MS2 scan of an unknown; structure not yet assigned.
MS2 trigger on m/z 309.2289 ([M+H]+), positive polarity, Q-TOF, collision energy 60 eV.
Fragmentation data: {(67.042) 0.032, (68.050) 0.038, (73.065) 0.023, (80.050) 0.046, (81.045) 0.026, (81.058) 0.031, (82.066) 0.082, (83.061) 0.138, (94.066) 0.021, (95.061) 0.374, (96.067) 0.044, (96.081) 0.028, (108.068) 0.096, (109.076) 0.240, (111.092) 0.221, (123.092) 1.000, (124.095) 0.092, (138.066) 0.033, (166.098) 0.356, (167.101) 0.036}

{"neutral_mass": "308.2212", "precursor_ion": "C16H29N4O2+", "fragments": "166.098 C8H12N3O+; 123.092 C7H11N2+; 111.092 C6H11N2+; 109.076 C6H9N2+; 95.061 C5H7N2+", "formula": "C16H28N4O2", "rdbe": "5", "groups": "urea; morpholine; pyrazole", "smiles": "CCc1nn(C)cc1CNC(=O)N1CC(C)(C)OC(C)(C)C1"}
